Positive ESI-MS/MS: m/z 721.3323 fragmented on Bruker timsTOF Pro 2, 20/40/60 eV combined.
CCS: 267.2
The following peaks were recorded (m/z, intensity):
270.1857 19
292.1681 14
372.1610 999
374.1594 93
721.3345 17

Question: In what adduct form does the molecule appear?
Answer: [2M+Na]+
Question: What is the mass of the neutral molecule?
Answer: 349.1712
Question: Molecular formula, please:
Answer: C19H27NO3S
Question: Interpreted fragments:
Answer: 372.1610 C19H27NNaO3S+
Question: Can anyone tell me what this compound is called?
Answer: N-cyclohexyl-2-[1-(methanesulfonylmethyl)cyclopropyl]-N-phenylacetamide
Question: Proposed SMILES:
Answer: CS(=O)(=O)CC1(CC(=O)N(c2ccccc2)C2CCCCC2)CC1
